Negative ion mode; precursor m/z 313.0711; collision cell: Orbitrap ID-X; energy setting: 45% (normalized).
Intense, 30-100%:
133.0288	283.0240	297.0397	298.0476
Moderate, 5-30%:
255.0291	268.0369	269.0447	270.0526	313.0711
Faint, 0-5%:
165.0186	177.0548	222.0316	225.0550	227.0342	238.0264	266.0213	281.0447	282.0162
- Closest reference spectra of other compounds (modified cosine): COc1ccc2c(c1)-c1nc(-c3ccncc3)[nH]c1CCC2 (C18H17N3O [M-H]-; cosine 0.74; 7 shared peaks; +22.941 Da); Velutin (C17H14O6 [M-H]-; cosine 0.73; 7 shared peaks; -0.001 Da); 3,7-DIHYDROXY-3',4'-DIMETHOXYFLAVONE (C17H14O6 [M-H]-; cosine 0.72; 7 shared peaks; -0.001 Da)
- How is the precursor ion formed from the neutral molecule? [M-H]-
- Formulas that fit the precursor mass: C11H7FN10O (-1.5 ppm), C12H14F4O5 (+2.0 ppm), C17H14O6 (-2.1 ppm); 35 CHNOPSFCl formulas within 5 ppm
- Empirical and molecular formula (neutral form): C17H14O6
- Fragmentation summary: 298.0476 C16H10O6-; 297.0397 C16H9O6-; 283.0240 C15H7O6-; 270.0526 C15H10O5-; 269.0447 C15H9O5-; 268.0369 C15H8O5-; 266.0213 C15H6O5-; 255.0291 C14H7O5-
- double_bond_equivalents: 11
- Which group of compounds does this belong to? Phenylpropanoids and polyketides > Flavonoids
- Structural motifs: phenol, methoxy, benzene ring
- Structural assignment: COc1cc(OC)c2c(=O)cc(-c3ccc(O)c(O)c3)oc2c1
- What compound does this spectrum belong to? 5,7-Dimethoxyluteolin
